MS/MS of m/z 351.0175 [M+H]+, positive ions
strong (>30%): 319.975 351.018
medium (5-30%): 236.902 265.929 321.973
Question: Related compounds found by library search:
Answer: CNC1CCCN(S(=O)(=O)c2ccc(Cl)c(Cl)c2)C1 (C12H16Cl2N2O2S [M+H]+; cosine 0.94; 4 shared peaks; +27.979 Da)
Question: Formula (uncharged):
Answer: C12H16BrFN2O2S
Question: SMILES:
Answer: CNC1CCCN(S(=O)(=O)c2ccc(F)cc2Br)C1
Question: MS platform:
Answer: Bruker timsTOF Pro 2
Question: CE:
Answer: 20 eV
Question: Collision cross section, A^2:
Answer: 164.4
